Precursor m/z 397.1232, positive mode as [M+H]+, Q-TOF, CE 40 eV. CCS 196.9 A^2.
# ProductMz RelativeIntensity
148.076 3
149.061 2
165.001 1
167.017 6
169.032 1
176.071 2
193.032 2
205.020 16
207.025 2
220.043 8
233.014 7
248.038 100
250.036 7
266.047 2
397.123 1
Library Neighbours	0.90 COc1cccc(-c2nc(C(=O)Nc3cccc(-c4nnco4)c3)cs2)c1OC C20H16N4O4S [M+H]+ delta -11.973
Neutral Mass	396.1144
Formula	C21H20N2O4S
Smiles	COc1cccc(-c2nc(C(=O)N3CCc4ccc(O)cc4C3)cs2)c1OC
